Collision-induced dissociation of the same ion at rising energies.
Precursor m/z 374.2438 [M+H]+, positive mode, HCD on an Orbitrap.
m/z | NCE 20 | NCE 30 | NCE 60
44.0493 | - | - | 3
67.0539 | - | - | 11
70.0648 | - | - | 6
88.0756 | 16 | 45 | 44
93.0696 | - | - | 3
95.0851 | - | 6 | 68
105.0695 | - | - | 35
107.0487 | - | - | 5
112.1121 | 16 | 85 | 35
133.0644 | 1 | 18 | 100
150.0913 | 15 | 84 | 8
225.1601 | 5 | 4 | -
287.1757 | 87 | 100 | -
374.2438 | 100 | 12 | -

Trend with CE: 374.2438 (C21H32N3O3+) dominant early, 133.0644 (C9H9O+) dominant late.
{"fragments": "287.1757 C17H23N2O2+, 150.0913 C9H12NO+, 133.0644 C9H9O+, 112.1121 C7H14N+, 105.0695 C8H9+, 95.0851 C7H11+, 88.0756 C4H10NO+, 67.0539 C5H7+", "formula": "C21H31N3O3", "smiles": "O=C(NCC1(N2CCOCC2)CCCCC1)NC1COc2ccccc2C1"}
